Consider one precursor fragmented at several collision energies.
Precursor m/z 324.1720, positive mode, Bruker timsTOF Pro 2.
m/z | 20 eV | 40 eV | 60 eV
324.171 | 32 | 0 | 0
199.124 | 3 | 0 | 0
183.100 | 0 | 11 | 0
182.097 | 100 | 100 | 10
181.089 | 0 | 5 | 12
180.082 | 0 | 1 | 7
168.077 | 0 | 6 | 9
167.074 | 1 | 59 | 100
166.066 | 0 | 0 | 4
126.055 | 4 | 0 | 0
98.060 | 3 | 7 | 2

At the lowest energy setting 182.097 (C13H12N+) is the base peak; at the highest, 167.074 (C12H9N+) is.
Question: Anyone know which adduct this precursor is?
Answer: [M+H]+
Question: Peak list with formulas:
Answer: 182.097 C13H12N+; 181.089 C13H11N+; 167.074 C12H9N+
Question: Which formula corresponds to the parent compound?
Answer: C19H21N3O2
Question: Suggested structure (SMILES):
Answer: Cc1cccc(C(NC(=O)CN2CCCC2=O)c2ccccn2)c1
